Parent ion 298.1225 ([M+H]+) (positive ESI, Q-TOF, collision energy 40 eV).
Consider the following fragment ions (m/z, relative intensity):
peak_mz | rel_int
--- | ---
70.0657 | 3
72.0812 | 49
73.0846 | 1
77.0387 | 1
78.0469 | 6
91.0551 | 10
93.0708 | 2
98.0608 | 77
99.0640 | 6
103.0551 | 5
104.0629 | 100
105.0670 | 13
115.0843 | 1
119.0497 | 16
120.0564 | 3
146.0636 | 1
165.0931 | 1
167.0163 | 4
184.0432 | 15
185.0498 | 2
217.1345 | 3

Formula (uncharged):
C13H19N3O3S
Main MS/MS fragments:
104.0629 C8H8+, 98.0608 C5H8NO+, 72.0812 C4H10N+
Output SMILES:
NS(=O)(=O)Cc1ccc(CNC(=O)N2CCCC2)cc1
